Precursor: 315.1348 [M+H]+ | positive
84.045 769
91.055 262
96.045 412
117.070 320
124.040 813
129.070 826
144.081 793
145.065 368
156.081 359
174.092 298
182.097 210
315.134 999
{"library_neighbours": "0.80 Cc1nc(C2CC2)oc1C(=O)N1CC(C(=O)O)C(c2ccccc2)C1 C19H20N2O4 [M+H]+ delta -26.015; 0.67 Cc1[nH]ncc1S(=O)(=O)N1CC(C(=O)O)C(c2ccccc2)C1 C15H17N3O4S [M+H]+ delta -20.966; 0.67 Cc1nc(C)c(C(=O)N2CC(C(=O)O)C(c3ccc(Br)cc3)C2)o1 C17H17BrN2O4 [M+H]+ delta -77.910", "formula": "C17H18N2O4", "fragments": "156.081 C11H10N+, 145.065 C10H9O+, 144.081 C10H10N+, 129.070 C10H9+, 124.040 C6H6NO2+, 117.070 C9H9+, 96.045 C5H6NO+, 84.045 C4H6NO+", "smiles": "Cc1nc(C)c(C(=O)N2CC(C(=O)O)C(c3ccccc3)C2)o1", "name": "rac-(3R,4R)-1-(2,4-dimethyl-1,3-oxazole-5-carbonyl)-4-phenylpyrrolidine-3-carboxylic acid", "instrument": "Bruker timsTOF Pro 2", "collision_energy": "40 eV"}
